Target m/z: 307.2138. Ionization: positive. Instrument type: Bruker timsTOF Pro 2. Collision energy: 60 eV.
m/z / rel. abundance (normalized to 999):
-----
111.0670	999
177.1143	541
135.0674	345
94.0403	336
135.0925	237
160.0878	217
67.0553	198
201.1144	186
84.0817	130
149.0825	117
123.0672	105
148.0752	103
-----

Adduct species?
[M+H]+
What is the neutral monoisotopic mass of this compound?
306.2056
Formula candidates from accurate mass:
C13H27FN4O3 (-0.6 ppm), C16H26N4O2 (+3.1 ppm), C9H23FN10O (+8.1 ppm), C11H24F2N8 (-8.7 ppm); 11 CHNOPSFCl formulas within 10 ppm
Identify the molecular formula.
C16H26N4O2
Name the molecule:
N4-[(1RS&,2RS&)-2-methoxycyclopentyl]-N2-[(1RS,2RS)-2-methoxycyclopentyl]pyrimidine-2,4-diamine
Give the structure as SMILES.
C1(OC)CCCC1Nc1nccc(NC2CCCC2OC)n1
